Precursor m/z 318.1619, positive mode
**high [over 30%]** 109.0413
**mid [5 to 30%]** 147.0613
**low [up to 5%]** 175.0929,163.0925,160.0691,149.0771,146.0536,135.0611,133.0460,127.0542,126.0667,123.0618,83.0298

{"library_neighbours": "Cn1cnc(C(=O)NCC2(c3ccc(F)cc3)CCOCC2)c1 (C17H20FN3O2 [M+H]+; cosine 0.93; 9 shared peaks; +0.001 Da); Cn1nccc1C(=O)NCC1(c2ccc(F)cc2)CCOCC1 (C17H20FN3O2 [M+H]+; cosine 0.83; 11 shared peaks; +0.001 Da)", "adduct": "[M+H]+", "neutral_mass": "317.1540", "formula": "C17H20FN3O2", "fragments": "160.0691 C11H9F+; 149.0771 C10H10F+; 147.0613 C10H8F+", "groups": "amide, benzene ring, pyrazole, aryl fluoride", "smiles": "Cc1cc(C(=O)NCC2(c3ccc(F)cc3)CCOCC2)[nH]n1", "name": "N-{[4-(4-fluorophenyl)oxan-4-yl]methyl}-3-methyl-1H-pyrazole-5-carboxamide", "instrument": "Bruker timsTOF Pro 2", "collision_energy": "40 eV", "ccs": "174.7"}
